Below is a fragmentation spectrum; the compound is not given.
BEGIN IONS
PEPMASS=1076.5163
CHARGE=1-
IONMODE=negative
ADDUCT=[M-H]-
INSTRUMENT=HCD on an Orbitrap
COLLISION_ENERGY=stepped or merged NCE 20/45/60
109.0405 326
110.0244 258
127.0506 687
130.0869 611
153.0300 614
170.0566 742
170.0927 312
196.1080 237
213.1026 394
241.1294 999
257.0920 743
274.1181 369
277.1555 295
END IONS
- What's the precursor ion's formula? C50H70N13O14-
- Calculated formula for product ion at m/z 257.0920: C14H13N2O3-
- Loss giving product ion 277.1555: C35H49N11O11
- Identify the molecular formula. C50H71N13O14
- Groups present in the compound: carboxylic acid, amide, primary amine, benzene ring, pyrrolidine
- Identify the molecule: Nucleoprotein (396-404)
- Which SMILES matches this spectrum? CCC(C)C(NC(=O)C(Cc1ccccc1)NC(=O)C(CCC(N)=O)NC(=O)CNC(=O)C(CC(N)=O)NC(=O)C(CCC(N)=O)NC(=O)C1CCCN1C(=O)C(CCC(N)=O)NC(=O)C(N)Cc1ccccc1)C(=O)O
